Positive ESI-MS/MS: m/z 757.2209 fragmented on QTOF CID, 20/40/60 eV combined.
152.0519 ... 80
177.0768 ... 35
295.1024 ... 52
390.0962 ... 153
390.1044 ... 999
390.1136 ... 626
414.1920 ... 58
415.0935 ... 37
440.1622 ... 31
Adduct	[2M+Na]+
Formula	C17H19F2N3O2S
Smiles	Cc1nc2c(s1)C(N(C)C(=O)c1cccc(OCC(F)F)n1)CCC2
Name	6-(2,2-difluoroethoxy)-N-methyl-N-(2-methyl-4,5,6,7-tetrahydro-1,3-benzothiazol-7-yl)pyridine-2-carboxamide
